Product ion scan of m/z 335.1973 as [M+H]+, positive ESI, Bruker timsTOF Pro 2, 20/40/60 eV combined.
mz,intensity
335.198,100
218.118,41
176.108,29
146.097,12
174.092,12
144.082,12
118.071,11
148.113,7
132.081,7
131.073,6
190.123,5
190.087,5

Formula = C18H26N2O4
Groups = amide, alcohol, aniline nitrogen, benzene ring, morpholine
Smiles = O=C(CCc1ccccc1N1CCOCC1)N1CCOC(CO)C1
Name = 1-[2-(hydroxymethyl)morpholin-4-yl]-3-[2-(morpholin-4-yl)phenyl]propan-1-one
